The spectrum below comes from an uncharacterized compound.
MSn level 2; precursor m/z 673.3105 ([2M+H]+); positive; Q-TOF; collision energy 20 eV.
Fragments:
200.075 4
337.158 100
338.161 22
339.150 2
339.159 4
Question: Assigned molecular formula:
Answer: C17H24N2O3S
Question: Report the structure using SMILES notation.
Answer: O=C(NCCCS(=O)(=O)c1ccccc1)NC1CC2CCC1C2
